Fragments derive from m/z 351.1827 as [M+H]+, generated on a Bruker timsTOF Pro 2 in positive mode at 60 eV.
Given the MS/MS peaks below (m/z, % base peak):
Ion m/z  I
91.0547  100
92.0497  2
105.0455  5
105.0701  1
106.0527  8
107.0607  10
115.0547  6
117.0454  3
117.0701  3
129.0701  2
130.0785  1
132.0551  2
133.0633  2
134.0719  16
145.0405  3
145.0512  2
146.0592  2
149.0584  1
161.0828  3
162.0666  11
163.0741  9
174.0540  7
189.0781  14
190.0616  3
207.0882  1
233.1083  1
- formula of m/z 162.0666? C8H8N3O+
- Neutral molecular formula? C20H22N4O2
- What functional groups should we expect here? amide, benzene ring, pyridine, pyrazole
- SMILES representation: Cc1cc(C(=O)NCC2(c3ccccc3)CCC2)c2c(=O)[nH]n(C)c2n1
